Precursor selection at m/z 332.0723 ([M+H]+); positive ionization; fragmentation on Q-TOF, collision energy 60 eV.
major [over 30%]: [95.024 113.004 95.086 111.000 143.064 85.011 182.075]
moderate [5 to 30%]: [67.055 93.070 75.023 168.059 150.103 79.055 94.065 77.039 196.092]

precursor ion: C14H19ClNO4S+
formula: C14H18ClNO4S
groups: carboxylic acid; sulfonamide; benzene ring; aryl chloride
smiles: O=C(O)C1CCC(CNS(=O)(=O)c2ccc(Cl)cc2)CC1
